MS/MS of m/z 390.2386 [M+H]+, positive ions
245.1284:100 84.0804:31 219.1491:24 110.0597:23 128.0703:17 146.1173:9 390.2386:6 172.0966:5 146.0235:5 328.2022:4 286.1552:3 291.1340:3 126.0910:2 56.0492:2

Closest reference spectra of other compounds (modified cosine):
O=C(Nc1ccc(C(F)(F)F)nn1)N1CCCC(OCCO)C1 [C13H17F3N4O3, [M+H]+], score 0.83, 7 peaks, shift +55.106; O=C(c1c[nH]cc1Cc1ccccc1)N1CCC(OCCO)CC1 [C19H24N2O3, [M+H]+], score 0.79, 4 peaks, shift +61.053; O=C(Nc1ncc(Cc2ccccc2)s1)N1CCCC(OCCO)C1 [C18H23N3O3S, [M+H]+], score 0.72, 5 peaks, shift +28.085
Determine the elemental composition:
C21H31N3O4
In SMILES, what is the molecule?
O=C(Nc1ccc(C(=O)N2CCCCCC2)cc1)N1CCC(OCCO)CC1
Instrument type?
Orbitrap ID-X
Which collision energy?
NCE 30
